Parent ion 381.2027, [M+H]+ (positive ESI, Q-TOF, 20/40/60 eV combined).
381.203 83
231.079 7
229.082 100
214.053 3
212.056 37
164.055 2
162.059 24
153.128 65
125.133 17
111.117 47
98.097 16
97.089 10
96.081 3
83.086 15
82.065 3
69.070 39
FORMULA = C17H30F2N2O3S
SMILES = CC1(C)CCCCC1CC(=O)NCC1CCN(S(=O)(=O)C(F)F)CC1
